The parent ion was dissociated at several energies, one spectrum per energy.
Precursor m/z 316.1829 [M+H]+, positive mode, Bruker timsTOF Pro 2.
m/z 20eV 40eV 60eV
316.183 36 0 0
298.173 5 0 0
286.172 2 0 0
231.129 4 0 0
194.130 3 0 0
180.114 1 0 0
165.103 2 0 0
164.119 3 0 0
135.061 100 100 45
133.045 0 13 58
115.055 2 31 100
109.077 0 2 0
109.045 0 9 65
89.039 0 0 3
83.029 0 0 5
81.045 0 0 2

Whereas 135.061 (C9H8F+) is the most intense fragment under gentle conditions, 115.055 (C9H7+) prevails under harsh ones.
fragments	135.061 C9H8F+; 133.045 C9H6F+; 115.055 C9H7+; 109.045 C7H6F+
formula	C18H22FN3O
smiles	CCn1ccnc1C1OCCC1NCC=Cc1ccc(F)cc1
